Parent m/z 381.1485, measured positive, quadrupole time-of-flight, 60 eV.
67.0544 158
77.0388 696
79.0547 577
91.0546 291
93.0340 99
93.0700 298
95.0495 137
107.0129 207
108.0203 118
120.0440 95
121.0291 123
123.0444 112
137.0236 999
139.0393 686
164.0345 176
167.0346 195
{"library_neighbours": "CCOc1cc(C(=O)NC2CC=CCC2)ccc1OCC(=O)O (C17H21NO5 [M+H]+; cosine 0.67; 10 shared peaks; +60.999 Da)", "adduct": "[M+H]+", "candidate_formulas": "C18H24N2O5S (+1.7 ppm), C19H17FN6O2 (+4.0 ppm), C16H23F3N2O3S (+8.1 ppm), C27H18F2 (+9.4 ppm); 119 CHNOPSFCl formulas within 10 ppm", "formula": "C18H24N2O5S", "fragments": "120.0440 C7H6NO+, 95.0495 C6H7O+, 93.0700 C7H9+, 93.0340 C6H5O+, 91.0546 C7H7+, 79.0547 C6H7+, 77.0388 C6H5+, 67.0544 C5H7+", "smiles": "COc1ccc(S(N)(=O)=O)c(OC)c1C(=O)N1CC2(CCC2)C1C1CC1", "name": "3-{1-cyclopropyl-2-azaspiro[3.3]heptane-2-carbonyl}-2,4-dimethoxybenzene-1-sulfonamide"}
